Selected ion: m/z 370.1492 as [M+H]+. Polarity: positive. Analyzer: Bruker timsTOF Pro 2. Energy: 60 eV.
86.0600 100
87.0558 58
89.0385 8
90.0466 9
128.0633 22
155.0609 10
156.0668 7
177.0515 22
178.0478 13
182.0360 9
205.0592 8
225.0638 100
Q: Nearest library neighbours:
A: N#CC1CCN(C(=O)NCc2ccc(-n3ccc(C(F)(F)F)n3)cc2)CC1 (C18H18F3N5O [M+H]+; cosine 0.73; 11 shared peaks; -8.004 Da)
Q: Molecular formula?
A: C16H18F3N5O2
Q: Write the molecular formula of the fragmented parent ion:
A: C16H19F3N5O2+
Q: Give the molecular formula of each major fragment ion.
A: 225.0638 C11H8F3N2+; 155.0609 C10H7N2+; 89.0385 C7H5+; 87.0558 C3H7N2O+; 86.0600 C4H8NO+
Q: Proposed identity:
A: N-(2-{[({4-[3-(trifluoromethyl)-1H-pyrazol-1-yl]phenyl}methyl)carbamoyl]amino}ethyl)acetamide
Q: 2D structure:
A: CC(=O)NCCNC(=O)NCc1ccc(-n2ccc(C(F)(F)F)n2)cc1
